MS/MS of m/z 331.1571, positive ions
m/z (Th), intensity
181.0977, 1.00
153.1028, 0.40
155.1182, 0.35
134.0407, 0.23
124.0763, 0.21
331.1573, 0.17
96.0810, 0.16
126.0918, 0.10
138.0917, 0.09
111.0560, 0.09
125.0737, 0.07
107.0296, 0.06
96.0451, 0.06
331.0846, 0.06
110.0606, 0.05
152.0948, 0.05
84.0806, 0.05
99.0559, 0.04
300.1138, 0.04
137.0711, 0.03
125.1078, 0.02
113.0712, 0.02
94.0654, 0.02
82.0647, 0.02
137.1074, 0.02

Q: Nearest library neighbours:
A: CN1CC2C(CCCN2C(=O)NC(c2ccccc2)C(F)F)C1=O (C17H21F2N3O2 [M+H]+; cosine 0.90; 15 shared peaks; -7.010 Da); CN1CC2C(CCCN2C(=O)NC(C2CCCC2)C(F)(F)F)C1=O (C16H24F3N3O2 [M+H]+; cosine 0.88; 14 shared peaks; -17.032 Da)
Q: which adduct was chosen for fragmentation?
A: [M+H]+
Q: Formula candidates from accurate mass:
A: C19H23ClN2O (-0.2 ppm), C17H19FN4O2 (+1.9 ppm), C17H22N4OS (-4.9 ppm); 50 CHNOPSFCl formulas within 10 ppm
Q: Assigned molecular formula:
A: C17H19FN4O2
Q: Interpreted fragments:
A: 181.0977 C9H13N2O2+; 155.1182 C8H15N2O+; 153.1028 C8H13N2O+
Q: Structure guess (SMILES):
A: CN1CC2C(CCCN2C(=O)NCc2ccc(C#N)c(F)c2)C1=O
Q: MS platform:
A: Bruker timsTOF Pro 2
Q: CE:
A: stepped 20/40/60 eV
Q: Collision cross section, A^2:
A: 183.9
